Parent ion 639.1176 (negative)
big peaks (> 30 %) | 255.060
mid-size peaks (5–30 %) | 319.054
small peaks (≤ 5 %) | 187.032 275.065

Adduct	[2M-H]-
Formula	C12H11F3N2O5
Fragments	275.065 C11H10F3N2O3-
Name	5-{[2-oxo-1-(2,2,2-trifluoroethyl)pyrrolidin-3-yl]carbamoyl}furan-2-carboxylic acid
Smiles	c1(C(=O)NC2CCN(CC(F)(F)F)C2=O)ccc(C(=O)O)o1
Instrument	Bruker timsTOF Pro 2
Collision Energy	40 eV
Ccs	248.2
